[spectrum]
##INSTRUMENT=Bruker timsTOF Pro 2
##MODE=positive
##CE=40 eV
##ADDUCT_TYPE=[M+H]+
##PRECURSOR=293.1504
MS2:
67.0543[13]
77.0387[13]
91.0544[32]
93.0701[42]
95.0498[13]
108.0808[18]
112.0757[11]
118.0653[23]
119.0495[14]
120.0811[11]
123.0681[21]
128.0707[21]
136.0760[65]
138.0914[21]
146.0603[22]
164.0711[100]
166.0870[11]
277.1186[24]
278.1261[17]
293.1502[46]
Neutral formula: C15H20N2O4. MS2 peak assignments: 277.1186 C14H17N2O4+, 164.0711 C9H10NO2+, 136.0760 C8H10NO+. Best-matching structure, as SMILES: CC(C)c1cc(C(=O)N2CC(C)C(C(=O)O)C2)cc(O)n1.
